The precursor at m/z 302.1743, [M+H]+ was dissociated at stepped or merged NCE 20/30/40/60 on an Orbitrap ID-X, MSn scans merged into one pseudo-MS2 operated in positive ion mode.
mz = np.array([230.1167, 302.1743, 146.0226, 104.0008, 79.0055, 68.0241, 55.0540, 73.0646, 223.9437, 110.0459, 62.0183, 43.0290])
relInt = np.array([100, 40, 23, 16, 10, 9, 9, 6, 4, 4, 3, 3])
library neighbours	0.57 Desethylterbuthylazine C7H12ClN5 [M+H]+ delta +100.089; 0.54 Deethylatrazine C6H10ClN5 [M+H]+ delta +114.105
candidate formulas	C13H24ClN5O (+0.3 ppm), C12H24N5O2P (+0.9 ppm), C8H21F2N7O3 (-1.2 ppm), C16H25F2NS (-1.8 ppm); 10 CHNOPSFCl formulas within 5 ppm
formula	C13H24ClN5O
fragments	230.1167 C9H17ClN5+; 146.0226 C3H5ClN5+; 110.0459 C3H4N5+; 73.0646 C4H9O+; 55.0540 C4H7+
rdbe	4
class	Triazines / Aminotriazines
smiles	CCCCCCNc1nc(Cl)nc(NC(C)(C)CO)n1
